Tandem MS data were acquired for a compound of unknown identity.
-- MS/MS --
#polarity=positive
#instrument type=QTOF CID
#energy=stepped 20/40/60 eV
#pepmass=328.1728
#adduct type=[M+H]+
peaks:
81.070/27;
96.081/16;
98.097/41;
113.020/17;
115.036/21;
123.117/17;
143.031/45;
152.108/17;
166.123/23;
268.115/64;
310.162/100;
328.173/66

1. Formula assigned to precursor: C17H24F2NO3+
2. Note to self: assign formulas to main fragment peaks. 310.162 C17H22F2NO2+, 268.115 C14H16F2NO2+, 143.031 C7H5F2O+, 98.097 C6H12N+, 81.070 C6H9+
3. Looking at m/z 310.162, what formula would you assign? C17H22F2NO2+
4. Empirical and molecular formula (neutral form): C17H23F2NO3
5. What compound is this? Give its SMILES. c1(OCC(=O)N2CCCCCC2CC(C)O)ccc(F)cc1F
6. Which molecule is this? 2-(2,4-difluorophenoxy)-1-[2-(2-hydroxypropyl)azepan-1-yl]ethan-1-one
